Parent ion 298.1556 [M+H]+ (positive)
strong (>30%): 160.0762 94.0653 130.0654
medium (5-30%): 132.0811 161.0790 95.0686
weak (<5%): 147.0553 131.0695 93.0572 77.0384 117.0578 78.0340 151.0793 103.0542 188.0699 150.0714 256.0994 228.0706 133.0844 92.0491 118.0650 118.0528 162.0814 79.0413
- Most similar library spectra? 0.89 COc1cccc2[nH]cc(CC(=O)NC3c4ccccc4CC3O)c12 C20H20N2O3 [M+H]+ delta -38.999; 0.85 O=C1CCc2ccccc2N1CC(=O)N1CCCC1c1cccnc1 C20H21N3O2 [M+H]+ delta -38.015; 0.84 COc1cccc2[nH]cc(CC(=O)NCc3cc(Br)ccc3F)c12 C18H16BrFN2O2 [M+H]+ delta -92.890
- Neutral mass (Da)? 297.1477
- Predicted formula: C17H19N3O2
- Fragmentation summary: 160.0762 C10H10NO+; 132.0811 C9H10N+; 130.0654 C9H8N+; 94.0653 C6H8N+; 93.0572 C6H7N+; 77.0384 C6H5+
- Which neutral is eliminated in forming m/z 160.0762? C7H10N2O
- Functional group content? amide, methoxy, benzene ring, indole
- Predicted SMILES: COc1cccc2[nH]cc(CC(=O)NCCc3ccc[nH]3)c12
- Instrument: Bruker timsTOF Pro 2
- Energy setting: 40 eV
- CCS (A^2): 167.3
